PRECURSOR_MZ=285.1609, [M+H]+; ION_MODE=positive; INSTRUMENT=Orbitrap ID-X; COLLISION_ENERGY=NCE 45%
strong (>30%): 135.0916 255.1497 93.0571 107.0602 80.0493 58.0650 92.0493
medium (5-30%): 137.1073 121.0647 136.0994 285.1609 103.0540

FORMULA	C17H20N2O2
RDBE	9
CLASS	Benzenoids > Benzene and substituted derivatives > Phenylacetamides
SMILES	CCN(Cc1ccncc1)C(=O)C(CO)c1ccccc1
NAME	tropicamide
